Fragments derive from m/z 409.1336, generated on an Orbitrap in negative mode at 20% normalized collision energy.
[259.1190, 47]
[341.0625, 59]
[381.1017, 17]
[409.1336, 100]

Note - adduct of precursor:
[M-H]-
Possible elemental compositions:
C17H27FO8S (-0.5 ppm), C21H22N4O3S (-0.9 ppm), C14H19FN10O2S (+2.8 ppm), C10H25ClF2N8O3S (-4.4 ppm), C18H20F6N2O2 (-4.9 ppm); 90 CHNOPSFCl formulas within 5 ppm
Neutral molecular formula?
C21H22N4O3S
Peak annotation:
381.1017 C19H17N4O3S-; 259.1190 C13H15N4O2-
Any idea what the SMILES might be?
CCn1c(CNC(=O)c2ccc(OC)cc2)nnc1SCC(=O)c1ccccc1
